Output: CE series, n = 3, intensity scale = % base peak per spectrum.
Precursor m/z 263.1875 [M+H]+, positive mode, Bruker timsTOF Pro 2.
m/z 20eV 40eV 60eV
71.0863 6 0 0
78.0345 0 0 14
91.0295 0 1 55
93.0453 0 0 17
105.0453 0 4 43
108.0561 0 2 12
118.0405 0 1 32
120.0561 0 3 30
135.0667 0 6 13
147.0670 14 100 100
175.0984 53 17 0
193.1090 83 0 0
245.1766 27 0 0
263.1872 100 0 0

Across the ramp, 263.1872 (C14H23N4O+) is the base peak at the low end and 147.0670 (C7H7N4+) at the high end.
FRAGMENTS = 245.1766 C14H21N4+, 193.1090 C9H13N4O+, 175.0984 C9H11N4+, 147.0670 C7H7N4+, 135.0667 C6H7N4+, 120.0561 C6H6N3+, 118.0405 C6H4N3+, 93.0453 C5H5N2+
FORMULA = C14H22N4O
SMILES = C(CCO)N(CC(C)(C)C)c1nc(C)cc(C#N)n1
